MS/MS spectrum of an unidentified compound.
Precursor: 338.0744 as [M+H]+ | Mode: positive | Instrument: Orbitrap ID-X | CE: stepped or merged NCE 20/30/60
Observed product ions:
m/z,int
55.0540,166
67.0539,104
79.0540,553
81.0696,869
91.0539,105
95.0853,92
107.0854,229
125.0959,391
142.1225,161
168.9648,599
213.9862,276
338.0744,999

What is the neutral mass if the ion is [M+H]+? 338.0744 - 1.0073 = 337.0671 Da.
The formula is C16H20BrNO2 (-1.8 ppm, RDBE 7).
Assign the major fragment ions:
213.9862 C8H9BrNO+, loss of C8H12O
168.9648 C7H6Br+, loss of C9H15NO2
125.0959 C8H13O+, loss of C8H8BrNO
81.0696 C6H9+, loss of C10H12BrNO2
79.0540 C6H7+, loss of C10H14BrNO2
The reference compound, O=C(Cc1ccc(Br)cc1)NC1CCC12CCOCC2, has the formula C16H20BrNO2.
